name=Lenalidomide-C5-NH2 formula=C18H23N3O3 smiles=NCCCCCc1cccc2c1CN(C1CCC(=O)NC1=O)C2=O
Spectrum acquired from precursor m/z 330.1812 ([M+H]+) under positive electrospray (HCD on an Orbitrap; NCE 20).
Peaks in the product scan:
330.1815 | 100 = C18H24N3O3+; 219.1494 | 32 = C13H19N2O+; 285.1602 | 8 = C17H21N2O2+; 289.0509 | 6; 245.0608 | 4
